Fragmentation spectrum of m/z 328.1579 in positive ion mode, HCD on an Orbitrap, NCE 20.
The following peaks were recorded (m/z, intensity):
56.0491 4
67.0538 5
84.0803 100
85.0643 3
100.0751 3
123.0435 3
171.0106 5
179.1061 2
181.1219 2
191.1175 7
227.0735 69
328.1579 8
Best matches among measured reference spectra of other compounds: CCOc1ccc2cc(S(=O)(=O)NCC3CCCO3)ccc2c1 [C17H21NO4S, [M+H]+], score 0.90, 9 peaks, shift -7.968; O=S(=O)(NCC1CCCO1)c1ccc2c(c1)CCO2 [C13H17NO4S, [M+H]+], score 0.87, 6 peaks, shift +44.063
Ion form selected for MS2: [M+H]+
Monoisotopic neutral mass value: 327.1504
Which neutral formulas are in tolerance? C16H25NO4S (+0.6 ppm), C16H23ClFN3O (-2.3 ppm), C17H26FNS2 (+4.7 ppm); 18 CHNOPSFCl formulas within 5 ppm
Deduce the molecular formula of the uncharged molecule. C16H25NO4S
Which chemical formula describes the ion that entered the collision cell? C16H26NO4S+
Q: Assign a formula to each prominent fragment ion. 227.0735 C11H15O3S+; 171.0106 C7H7O3S+; 84.0803 C5H10N+; 67.0538 C5H7+; 56.0491 C3H6N+
Substructures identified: sulfonamide; benzene ring
Record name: [(4-butoxy-3-methylphenyl)sulfonyl](oxolan-2-ylmethyl)amine
Can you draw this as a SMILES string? c1(S(=O)(=O)NCC2CCCO2)ccc(OCCCC)c(C)c1
